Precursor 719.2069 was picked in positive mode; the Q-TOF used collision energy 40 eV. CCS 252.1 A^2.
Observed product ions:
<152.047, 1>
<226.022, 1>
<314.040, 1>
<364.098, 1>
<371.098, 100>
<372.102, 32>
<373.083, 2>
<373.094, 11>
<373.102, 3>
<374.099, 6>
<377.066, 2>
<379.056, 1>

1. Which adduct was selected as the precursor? [2M+Na]+
2. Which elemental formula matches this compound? C16H20N4OS2
3. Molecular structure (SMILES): C1CN(C(=O)CSc2nc(N)c3c4c(sc3n2)CC(C)CC4)C1
